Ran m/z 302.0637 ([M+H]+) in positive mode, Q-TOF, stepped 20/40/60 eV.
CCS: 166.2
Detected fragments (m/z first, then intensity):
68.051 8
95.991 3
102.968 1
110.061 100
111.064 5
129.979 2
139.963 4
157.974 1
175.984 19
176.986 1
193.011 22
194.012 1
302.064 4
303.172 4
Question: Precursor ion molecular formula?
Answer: C11H16N3O3S2+
Question: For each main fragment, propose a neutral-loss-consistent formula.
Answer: 193.011 C5H9N2O2S2+; 175.984 C5H6NO2S2+; 139.963 C5H2NS2+; 110.061 C6H8NO+; 68.051 C4H6N+
Question: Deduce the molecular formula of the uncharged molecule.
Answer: C11H15N3O3S2
Question: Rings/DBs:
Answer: 6
Question: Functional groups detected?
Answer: secondary amine; sulfonamide; thiophene
Question: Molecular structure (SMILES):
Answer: Cc1noc(C)c1CNCc1ccsc1S(N)(=O)=O
